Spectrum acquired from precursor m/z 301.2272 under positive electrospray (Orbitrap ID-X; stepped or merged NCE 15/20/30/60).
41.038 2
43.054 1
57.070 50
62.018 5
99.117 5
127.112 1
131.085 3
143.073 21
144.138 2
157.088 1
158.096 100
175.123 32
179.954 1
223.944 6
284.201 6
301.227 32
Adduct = [M+H]+
Formula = C19H28N2O
Fragments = 284.201 C19H26NO+, 175.123 C11H15N2+, 158.096 C11H12N+, 143.073 C10H9N+, 57.070 C4H9+
Neutral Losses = H3N (ammonia) to 284.201
Diagnostic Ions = 57.070 = butyl cation
Smiles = c12cc(C)ccc1[nH]cc2CCNC(=O)C(CCC)CCC
